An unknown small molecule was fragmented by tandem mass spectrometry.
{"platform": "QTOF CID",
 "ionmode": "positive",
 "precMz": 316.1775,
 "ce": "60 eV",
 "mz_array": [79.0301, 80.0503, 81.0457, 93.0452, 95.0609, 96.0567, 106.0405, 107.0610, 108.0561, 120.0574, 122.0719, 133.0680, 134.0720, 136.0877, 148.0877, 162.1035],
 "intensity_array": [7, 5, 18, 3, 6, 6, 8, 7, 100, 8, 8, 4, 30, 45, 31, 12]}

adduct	[M+H]+
formula	C16H21N5O2
groups	tertiary amine, aniline nitrogen
smiles	c1cnnc(N2CCCN(Cc3noc4c3COCC4)CC2)c1
name	1-({4H,6H,7H-pyrano[3,4-d][1,2]oxazol-3-yl}methyl)-4-(pyridazin-3-yl)-1,4-diazepane
